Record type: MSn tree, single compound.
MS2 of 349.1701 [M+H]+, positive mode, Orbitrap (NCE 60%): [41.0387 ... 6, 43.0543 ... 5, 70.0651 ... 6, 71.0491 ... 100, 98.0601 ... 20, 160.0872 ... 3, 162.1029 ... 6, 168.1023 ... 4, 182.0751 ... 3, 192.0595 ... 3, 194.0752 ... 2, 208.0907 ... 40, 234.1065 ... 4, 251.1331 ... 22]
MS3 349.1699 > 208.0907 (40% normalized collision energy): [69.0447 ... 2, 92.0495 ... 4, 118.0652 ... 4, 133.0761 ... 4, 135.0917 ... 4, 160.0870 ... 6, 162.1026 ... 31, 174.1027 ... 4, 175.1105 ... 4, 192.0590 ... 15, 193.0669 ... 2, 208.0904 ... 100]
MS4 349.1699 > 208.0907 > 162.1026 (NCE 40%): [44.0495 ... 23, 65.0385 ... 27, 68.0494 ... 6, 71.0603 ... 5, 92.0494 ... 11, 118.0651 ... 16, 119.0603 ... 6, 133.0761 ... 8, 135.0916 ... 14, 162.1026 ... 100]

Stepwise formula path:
C17H25N4O2S+ -(C7H11NO2)-> C10H14N3S+ -(CH2S)-> C9H12N3+
Elemental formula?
C17H24N4O2S
Give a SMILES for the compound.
CSc1nc(C2CC2)cc(N2CCN(C(=O)C3CCCO3)CC2)n1
